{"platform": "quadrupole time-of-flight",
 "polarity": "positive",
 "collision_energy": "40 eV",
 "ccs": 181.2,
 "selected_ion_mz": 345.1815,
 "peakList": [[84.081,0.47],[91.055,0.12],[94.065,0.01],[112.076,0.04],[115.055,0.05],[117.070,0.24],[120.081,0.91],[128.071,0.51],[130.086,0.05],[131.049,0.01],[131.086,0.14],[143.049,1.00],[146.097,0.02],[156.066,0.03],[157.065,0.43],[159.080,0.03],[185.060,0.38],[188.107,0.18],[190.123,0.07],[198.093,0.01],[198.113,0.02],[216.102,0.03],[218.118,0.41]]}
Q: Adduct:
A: [M+H]+
Q: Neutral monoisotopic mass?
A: 344.1736
Q: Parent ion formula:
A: C19H25N2O4+
Q: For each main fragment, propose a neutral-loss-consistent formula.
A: 218.118 C13H16NO2+; 185.060 C12H9O2+; 157.065 C11H9O+; 143.049 C10H7O+; 128.071 C6H10NO2+; 120.081 C8H10N+; 117.070 C9H9+; 84.081 C5H10N+
Q: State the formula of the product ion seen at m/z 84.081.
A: C5H10N+
Q: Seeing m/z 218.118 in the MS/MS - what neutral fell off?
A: C6H9NO2
Q: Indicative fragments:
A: 91.055 = benzyl/tropylium, 84.081 = tetrahydropyridinium (piperidine type)
Q: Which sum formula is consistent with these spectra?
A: C19H24N2O4
Q: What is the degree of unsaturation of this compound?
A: 9
Q: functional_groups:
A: carboxylic acid, amide, lactam, benzene ring, piperidine
Q: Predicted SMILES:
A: CN1C(=O)CCC(C(=O)N2CCCC(C(=O)O)C2)C1c1ccccc1
